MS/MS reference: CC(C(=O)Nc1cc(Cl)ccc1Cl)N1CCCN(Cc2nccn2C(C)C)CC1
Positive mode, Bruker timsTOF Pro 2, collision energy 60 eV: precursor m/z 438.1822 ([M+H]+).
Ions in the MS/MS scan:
productMz = [81.0461, 112.1005, 123.0927, 188.0036, 83.0616, 173.9880, 96.0820, 84.0819]
height = [100, 75, 40, 19, 11, 11, 10, 10]
Ion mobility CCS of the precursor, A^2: 205.5
